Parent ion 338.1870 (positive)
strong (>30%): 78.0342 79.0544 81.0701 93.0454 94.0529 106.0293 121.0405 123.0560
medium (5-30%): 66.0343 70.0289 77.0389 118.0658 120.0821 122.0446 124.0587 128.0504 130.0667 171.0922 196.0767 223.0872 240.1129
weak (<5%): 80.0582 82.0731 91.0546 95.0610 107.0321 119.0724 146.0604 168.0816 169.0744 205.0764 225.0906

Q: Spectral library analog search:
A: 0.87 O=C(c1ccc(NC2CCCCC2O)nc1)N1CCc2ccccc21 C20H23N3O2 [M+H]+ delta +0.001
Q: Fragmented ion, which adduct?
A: [M+H]+
Q: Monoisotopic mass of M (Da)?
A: 337.1790
Q: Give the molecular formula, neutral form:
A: C20H23N3O2
Q: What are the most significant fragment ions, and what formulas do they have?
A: 123.0560 C6H7N2O+, 121.0405 C6H5N2O+, 81.0701 C6H9+
Q: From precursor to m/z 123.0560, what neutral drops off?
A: C14H17NO
Q: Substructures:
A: amide, alcohol, benzene ring, pyridine
Q: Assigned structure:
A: O=C(c1ccc(NC2CCC(O)CC2)nc1)N1CCc2ccccc21
Q: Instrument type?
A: Bruker timsTOF Pro 2
Q: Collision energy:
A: 60 eV
Q: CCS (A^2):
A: 192.5
